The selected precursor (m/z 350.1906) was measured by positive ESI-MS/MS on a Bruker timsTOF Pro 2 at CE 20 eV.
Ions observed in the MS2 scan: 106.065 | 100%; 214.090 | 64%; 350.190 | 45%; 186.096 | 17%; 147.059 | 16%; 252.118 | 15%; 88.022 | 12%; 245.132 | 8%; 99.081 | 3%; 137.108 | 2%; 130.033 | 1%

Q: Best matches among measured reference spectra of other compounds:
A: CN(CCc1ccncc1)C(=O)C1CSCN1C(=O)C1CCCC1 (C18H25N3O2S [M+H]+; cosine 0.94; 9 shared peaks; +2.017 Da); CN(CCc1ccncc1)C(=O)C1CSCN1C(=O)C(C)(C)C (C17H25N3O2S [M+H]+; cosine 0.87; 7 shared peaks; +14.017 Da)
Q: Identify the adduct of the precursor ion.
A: [M+H]+
Q: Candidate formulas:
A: C11H27N9S2 (+0.7 ppm), C15H25F6NO (-2.0 ppm), C18H27N3O2S (+2.7 ppm), C13H28ClN7S (+5.1 ppm), C11H27F3N5O2P (-6.1 ppm); 38 CHNOPSFCl formulas within 10 ppm
Q: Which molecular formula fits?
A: C18H27N3O2S
Q: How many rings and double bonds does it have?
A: 7
Q: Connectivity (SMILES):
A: O=C(CC(C)(C)C)N1CSCC1C(=O)N(C)CCc1ccncc1
